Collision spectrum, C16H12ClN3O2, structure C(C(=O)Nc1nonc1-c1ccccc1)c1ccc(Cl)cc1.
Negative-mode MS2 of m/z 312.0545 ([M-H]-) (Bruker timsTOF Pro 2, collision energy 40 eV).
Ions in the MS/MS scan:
193.018 100
150.996 93 <C8H4ClO->
125.016 45 <C7H6Cl->
115.037 2
CCS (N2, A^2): 169.2
